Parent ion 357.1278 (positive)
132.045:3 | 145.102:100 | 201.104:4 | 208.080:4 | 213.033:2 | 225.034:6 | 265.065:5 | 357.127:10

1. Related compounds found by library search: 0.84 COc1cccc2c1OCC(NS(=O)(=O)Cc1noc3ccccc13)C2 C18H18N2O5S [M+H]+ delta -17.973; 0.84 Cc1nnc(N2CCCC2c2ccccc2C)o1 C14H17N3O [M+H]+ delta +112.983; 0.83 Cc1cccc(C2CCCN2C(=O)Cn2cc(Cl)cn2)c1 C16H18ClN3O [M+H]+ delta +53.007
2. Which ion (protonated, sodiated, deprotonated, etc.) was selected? [M+H]+
3. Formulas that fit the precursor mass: C13H26Cl2N4OS (+0.2 ppm), C17H14F2N6O (+2.3 ppm), C19H20N2O3S (+3.0 ppm), C17H22F2N2S2 (+3.6 ppm); 98 CHNOPSFCl formulas within 10 ppm
4. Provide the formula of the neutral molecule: C19H20N2O3S
5. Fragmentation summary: 265.065 C12H13N2O3S+; 208.080 C11H14NOS+; 145.102 C11H13+
6. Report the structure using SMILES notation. Cc1cccc(C2CCCN2S(=O)(=O)Cc2noc3ccccc23)c1
7. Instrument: Bruker timsTOF Pro 2
8. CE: 20 eV
9. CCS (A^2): 176.5
